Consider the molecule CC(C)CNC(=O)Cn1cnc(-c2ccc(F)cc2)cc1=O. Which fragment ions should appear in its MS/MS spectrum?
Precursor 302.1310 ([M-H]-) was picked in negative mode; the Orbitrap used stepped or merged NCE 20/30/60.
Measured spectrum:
41.9980 [25], 161.0512 [4], 189.0453 [4], 203.0621 [100], 221.0736 [10], 302.1320 [6]
